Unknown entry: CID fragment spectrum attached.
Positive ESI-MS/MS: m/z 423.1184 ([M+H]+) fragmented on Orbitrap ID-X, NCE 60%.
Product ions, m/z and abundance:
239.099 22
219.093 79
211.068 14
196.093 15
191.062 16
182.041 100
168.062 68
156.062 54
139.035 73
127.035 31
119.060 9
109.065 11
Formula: C20H20F2N2O4S
Groups: imide; sulfone; urea; benzene ring; aryl fluoride
Smiles: Cc1ccc(S(=O)(=O)CCCN2C(=O)NC(C)(c3ccc(F)cc3F)C2=O)cc1
